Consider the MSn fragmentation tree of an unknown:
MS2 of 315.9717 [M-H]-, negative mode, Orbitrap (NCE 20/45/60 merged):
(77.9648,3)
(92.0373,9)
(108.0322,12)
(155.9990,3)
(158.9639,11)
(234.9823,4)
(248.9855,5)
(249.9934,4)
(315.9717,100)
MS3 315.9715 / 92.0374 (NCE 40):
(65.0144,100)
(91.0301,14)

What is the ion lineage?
C11H8Cl2N3O2S-, minus C6H4Cl2NO2S gives C5H4N2-
Formula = C11H9Cl2N3O2S
Smiles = c1(Cl)ccc(Nc2ccncc2S(N)(=O)=O)cc1Cl
